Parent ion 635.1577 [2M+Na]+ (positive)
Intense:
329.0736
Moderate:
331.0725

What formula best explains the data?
C15H15FN2O2S
Which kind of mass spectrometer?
Bruker timsTOF Pro 2
CE:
40 eV
Collision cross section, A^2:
231.4
